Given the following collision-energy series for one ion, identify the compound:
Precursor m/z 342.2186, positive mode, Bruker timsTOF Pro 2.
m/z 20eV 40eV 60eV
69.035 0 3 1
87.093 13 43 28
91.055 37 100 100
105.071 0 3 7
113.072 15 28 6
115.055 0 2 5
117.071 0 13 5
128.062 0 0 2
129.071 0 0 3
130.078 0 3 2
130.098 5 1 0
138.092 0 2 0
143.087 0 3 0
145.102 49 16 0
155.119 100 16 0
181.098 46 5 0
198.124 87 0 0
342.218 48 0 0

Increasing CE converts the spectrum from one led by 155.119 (C8H15N2O+) to one led by 91.055 (C7H7+).
1. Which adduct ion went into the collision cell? [M+H]+
2. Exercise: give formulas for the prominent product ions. 198.124 C9H16N3O2+, 181.098 C9H13N2O2+, 155.119 C8H15N2O+, 145.102 C11H13+, 117.071 C9H9+, 113.072 C5H9N2O+, 91.055 C7H7+, 87.093 C4H11N2+
3. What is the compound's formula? C20H27N3O2
4. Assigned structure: O=C(NC(Cc1ccccc1)C1CC1)N1CCN(C(=O)C2CC2)CC1
